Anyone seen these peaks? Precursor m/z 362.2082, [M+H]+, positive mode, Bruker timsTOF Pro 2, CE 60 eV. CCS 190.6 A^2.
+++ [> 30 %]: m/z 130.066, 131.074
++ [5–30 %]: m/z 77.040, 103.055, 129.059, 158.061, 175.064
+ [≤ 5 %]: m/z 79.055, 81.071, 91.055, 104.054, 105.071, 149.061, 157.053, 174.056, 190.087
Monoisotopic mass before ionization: 361.2002. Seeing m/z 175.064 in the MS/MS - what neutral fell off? C9H19N2O2. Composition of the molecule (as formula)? C19H27N3O4. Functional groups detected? ester, methoxy, urea, pyridine. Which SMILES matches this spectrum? COC(=O)c1ccc(CNC(=O)NC2CCCCC2OC)nc1C1CC1. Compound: methyl 2-cyclopropyl-6-[({[(1S,2S)-2-methoxycyclohexyl]carbamoyl}amino)methyl]pyridine-3-carboxylate.
